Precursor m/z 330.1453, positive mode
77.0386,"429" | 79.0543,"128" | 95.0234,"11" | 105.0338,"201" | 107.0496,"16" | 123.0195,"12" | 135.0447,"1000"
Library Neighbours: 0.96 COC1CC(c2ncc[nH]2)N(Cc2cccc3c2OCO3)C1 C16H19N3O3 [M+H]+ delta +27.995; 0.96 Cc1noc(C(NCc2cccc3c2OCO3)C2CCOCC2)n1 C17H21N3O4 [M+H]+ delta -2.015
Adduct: [M+H]+
Formula: C17H19N3O4
Precursor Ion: C17H20N3O4+
Diagnostic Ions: 135.0447 = methylenedioxybenzyl or methoxybenzoyl, 77.0386 = phenyl
Smiles: c1c(CN(C)C(=O)c2ccc(=O)n(CCC)n2)ccc2c1OCO2
Instrument: Bruker timsTOF Pro 2
Collision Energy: 60 eV
Ccs: 176.8
